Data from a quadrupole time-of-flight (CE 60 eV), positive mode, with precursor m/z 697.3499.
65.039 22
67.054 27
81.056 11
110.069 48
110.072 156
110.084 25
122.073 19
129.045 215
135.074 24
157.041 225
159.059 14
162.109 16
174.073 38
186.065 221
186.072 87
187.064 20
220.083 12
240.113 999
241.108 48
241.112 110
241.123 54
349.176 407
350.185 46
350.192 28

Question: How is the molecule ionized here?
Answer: [2M+H]+
Question: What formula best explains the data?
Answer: C19H20N6O
Question: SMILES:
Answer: CN(c1cccnn1)C1CCN(C(=O)c2cnc3ccccc3n2)CC1
Question: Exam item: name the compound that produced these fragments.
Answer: N-methyl-N-[1-(quinoxaline-2-carbonyl)piperidin-4-yl]pyridazin-3-amine
